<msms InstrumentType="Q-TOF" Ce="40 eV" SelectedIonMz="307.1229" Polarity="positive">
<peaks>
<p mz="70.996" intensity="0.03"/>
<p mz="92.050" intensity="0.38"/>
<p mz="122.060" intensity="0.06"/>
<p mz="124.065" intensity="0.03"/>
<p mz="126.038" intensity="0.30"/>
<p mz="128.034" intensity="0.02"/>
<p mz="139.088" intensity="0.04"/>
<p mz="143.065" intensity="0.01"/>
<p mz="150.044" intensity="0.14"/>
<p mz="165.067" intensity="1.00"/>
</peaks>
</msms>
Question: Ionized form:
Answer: [M+H]+
Question: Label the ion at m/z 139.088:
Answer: C7H11N2O+
Question: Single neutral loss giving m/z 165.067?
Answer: C6H10N2S
Question: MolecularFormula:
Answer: C14H18N4O2S
Question: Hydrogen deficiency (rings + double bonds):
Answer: 8
Question: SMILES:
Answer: CCc1nc(CNC(=O)Nc2nc(C)ccc2OC)cs1
